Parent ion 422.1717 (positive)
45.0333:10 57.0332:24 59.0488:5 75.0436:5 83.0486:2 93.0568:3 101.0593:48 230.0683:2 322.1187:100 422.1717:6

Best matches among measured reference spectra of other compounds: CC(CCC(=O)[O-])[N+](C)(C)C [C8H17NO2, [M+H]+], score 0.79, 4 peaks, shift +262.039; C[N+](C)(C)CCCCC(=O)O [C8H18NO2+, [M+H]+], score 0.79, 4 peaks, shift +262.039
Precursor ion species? [M+H]+
Formula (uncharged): C23H23N3O5
double_bond_equivalents: 14
Compound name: GPR84 antagonist 8
SMILES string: O=c1nc(OCC2COCCO2)cc2n1CCc1cc(OCc3ccccn3)ccc1-2
Instrument: Orbitrap ID-X
Which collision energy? 30% (normalized)
